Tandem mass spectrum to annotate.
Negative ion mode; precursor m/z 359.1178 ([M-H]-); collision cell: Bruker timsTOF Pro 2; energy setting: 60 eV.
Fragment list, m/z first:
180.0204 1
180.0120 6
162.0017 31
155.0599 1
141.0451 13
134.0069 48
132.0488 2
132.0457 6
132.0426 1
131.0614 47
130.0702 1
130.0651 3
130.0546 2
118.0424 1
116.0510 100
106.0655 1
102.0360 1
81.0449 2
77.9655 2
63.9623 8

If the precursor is [M-H]-, then M = 359.1178 + 1.0073 = 360.1251 Da.
Formula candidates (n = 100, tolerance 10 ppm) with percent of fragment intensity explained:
C11H21N8O2PS +1.4 ppm, 100%
C17H20N4O3S -1.5 ppm, 100%
C14H18F2N4O5 +1.5 ppm, 96%
C10H17FN10O2S +2.8 ppm, 100%
Result: C17H20N4O3S (-1.5 ppm, RDBE 10). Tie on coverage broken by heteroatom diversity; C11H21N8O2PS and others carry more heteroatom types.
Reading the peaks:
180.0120 C8H6NO2S-, loss of C9H13N3O
162.0017 C8H4NOS-, loss of C9H15N3O2
134.0069 C7H4NS-, loss of C10H15N3O3
132.0457 C8H6NO-, loss of C9H13N3O2S
131.0614 C8H7N2-, loss of C9H12N2O3S
130.0651 C9H8N-, loss of C8H11N3O3S
116.0510 C8H6N-, loss of C9H13N3O3S
63.9623 O2S-, loss of C17H19N4O
Likely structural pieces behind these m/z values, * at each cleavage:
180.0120 *S(=O)(=O)c1cc(C#N)ccc1C
116.0510 *c1cc(C#N)ccc1C
What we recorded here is 5-cyano-2-methyl-N-[(2R,3S)-2-(1-methyl-1H-pyrazol-4-yl)oxan-3-yl]benzene-1-sulfonamide, with formula C17H20N4O3S and SMILES Cc1ccc(C#N)cc1S(=O)(=O)NC1CCCOC1c1cnn(C)c1.
